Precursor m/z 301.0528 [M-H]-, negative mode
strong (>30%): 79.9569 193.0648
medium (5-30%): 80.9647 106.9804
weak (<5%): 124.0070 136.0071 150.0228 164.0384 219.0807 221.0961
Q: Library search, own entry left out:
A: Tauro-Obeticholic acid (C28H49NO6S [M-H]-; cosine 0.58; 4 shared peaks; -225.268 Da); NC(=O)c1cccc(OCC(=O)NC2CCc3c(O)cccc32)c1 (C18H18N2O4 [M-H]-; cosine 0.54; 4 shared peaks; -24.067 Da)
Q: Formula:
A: C8H18N2O6S2
Q: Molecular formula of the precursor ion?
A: C8H17N2O6S2-
Q: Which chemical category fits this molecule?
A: Organoheterocyclic compounds > Diazinanes > Piperazines
Q: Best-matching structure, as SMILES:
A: N1(CCS(=O)(=O)O)CCN(CCS(=O)(=O)O)CC1
Q: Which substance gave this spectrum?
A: PIPES
Q: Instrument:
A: Orbitrap ID-X
Q: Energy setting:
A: NCE 60
